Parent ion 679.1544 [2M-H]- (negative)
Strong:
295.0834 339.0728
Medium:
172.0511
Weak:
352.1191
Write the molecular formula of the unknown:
C16H12N4O5
Assign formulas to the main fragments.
295.0834 C15H11N4O3-; 172.0511 C9H6N3O-
Anyone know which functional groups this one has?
carboxylic acid, amide, nitro, benzene ring, pyrazole
Identify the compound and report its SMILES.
Cc1ccc(NC(=O)c2cc(C(=O)O)cc([N+](=O)[O-])c2)c2[nH]ncc12
Which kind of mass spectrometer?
Bruker timsTOF Pro 2
Energy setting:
40 eV
CCS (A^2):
260.0
